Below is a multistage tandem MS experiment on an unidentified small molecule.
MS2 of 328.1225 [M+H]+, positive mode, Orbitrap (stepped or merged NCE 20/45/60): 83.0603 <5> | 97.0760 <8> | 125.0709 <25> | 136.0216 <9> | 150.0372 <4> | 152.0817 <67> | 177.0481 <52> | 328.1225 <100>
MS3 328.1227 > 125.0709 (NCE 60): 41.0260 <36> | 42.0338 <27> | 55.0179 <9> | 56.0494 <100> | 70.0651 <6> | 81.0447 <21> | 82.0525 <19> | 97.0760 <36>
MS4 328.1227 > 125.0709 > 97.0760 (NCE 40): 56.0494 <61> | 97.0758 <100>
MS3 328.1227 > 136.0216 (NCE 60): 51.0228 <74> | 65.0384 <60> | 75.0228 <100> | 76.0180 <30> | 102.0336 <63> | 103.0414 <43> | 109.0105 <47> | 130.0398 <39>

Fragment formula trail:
C16H18N5OS+ -(C9H12N4O)-> C7H6NS+
FORMULA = C16H17N5OS
SMILES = COc1nccnc1N1CCN(c2nsc3ccccc23)CC1
